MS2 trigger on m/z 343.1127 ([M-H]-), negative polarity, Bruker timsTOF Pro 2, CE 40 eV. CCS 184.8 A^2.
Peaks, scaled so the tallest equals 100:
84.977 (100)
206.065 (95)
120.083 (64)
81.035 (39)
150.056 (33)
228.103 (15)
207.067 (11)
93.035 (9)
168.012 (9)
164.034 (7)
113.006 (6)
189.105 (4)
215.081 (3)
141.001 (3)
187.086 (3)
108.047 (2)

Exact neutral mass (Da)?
344.1195
Which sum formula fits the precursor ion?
C18H19N2O3S-
What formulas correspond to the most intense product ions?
206.065 C11H12NOS-; 168.012 C7H6NO2S-; 164.034 C8H6NO3-; 150.056 C8H8NO2-; 120.083 C8H10N-; 93.035 C6H5O-; 84.977 C3HOS-; 81.035 C5H5O-
The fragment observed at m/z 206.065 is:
C11H12NOS-
What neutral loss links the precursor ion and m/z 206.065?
C7H7NO2
Give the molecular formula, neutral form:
C18H20N2O3S
Note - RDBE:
10
Which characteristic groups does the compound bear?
amide, thioether, benzene ring, furan
Candidate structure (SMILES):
Cc1ccc(NC(=O)C2CSCN2C(=O)c2ccc(C)o2)c(C)c1
